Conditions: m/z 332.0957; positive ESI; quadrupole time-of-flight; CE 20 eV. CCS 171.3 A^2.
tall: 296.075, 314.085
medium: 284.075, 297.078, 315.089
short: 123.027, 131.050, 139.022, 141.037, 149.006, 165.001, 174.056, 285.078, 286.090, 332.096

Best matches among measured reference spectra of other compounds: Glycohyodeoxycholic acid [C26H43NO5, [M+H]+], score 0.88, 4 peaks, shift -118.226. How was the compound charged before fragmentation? [M+H]+. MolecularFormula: C17H17NO4S. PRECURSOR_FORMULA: C17H18NO4S+. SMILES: s1c(C(=O)NCCc2cccc(C(=O)O)c2)cc2c1CCOC2.
